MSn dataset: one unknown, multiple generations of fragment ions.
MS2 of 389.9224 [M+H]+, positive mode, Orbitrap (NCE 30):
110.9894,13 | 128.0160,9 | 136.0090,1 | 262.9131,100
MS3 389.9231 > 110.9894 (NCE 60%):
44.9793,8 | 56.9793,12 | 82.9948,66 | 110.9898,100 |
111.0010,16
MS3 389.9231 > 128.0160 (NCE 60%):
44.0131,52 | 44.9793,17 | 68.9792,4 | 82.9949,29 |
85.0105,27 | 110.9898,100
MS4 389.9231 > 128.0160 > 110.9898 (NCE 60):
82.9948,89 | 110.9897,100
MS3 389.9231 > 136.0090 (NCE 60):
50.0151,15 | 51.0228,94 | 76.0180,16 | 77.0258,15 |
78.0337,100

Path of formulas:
C11H9IN3OS2+ -(C6H6IN3S)-> C5H3OS+
C11H9IN3OS2+ -(C6H3IN2S)-> C5H6NOS+ -(H3N)-> C5H3OS+
C11H9IN3OS2+ -(C5H5INOS)-> C6H4N2S+
FORMULA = C11H8IN3OS2
SMILES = O=C(NC(=S)Nc1ccc(I)cn1)c1cccs1
